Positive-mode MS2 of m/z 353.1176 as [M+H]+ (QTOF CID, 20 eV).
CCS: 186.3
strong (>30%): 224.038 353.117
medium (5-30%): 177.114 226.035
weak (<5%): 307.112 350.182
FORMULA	C16H20N2O5S
GROUPS	carboxylic acid; amide; aniline nitrogen; sulfonamide; benzene ring; pyrrolidine
SMILES	CC1(C(=O)O)CCN(C(=O)c2ccc(N3CCCS3(=O)=O)cc2)C1
